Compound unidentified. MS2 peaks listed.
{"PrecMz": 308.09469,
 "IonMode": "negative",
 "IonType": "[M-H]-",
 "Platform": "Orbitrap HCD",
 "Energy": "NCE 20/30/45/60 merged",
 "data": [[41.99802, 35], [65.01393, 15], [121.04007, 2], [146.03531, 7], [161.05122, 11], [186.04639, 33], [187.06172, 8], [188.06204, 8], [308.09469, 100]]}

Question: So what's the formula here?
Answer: C16H12FN5O
Question: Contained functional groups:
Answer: amide; benzene ring; pyridine; pyrazole; aryl fluoride
Question: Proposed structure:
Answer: O=C(NN=Cc1cn[nH]c1-c1ccc(F)cc1)c1ccncc1
